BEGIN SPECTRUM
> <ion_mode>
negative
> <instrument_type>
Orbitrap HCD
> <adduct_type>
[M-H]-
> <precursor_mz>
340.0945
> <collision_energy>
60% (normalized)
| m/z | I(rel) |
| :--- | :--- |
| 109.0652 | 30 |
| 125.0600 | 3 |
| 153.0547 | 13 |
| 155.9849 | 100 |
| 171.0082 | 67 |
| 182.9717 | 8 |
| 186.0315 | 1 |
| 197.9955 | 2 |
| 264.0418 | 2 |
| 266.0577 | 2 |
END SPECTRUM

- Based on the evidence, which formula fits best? C16H20ClNO5
- m/z 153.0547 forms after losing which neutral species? C8H10ClNO2
- rdbe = 7
- Identify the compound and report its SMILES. COc1cc(NC(=O)C2CCCCC2C(=O)O)c(OC)cc1Cl
